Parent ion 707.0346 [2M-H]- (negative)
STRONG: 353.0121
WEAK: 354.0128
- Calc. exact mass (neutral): 354.0205
- Identify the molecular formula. C11H10N6O4S2
- MS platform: Bruker timsTOF Pro 2
- Collision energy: 20 eV
- CCS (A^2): 232.2
